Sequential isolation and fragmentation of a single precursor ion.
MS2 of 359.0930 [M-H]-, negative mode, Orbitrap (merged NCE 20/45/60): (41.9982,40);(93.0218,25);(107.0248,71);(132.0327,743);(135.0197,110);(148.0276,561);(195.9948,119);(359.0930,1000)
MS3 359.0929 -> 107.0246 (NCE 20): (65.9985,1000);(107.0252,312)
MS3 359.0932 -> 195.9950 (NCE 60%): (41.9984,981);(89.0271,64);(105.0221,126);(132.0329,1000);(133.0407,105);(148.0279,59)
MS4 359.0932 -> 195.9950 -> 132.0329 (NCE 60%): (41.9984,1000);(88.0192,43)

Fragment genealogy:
C15H15N6O3S- -(C8H11N4)-> C7H4N2O3S- -(O2S)-> C7H4N2O-
FORMULA	C15H16N6O3S
SMILES	O=c1[nH]c2ccc(S(=O)(=O)N3CCN(c4cccnn4)CC3)cc2[nH]1
